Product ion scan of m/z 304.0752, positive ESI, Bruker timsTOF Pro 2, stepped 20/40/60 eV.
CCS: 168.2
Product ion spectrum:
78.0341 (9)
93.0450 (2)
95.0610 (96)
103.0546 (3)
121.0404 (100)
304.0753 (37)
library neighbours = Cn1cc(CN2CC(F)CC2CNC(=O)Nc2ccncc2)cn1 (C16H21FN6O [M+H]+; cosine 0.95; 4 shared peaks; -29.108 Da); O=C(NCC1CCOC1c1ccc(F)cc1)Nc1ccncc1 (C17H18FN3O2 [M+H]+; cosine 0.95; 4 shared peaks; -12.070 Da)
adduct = [M+H]+
neutral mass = 303.0678
candidate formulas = C14H13N3O3S (+0.5 ppm), C11H17ClF3NOS (+2.6 ppm), C9H20Cl2N3O2P (+3.0 ppm), C12H12F3N3OS (+8.6 ppm); 54 CHNOPSFCl formulas within 10 ppm
formula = C14H13N3O3S
fragments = 121.0404 C6H5N2O+; 95.0610 C5H7N2+; 78.0341 C5H4N+
groups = sulfone; urea; benzene ring; pyridine
smiles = O=S1(=O)CC(NC(=O)Nc2ccncc2)c2ccccc21
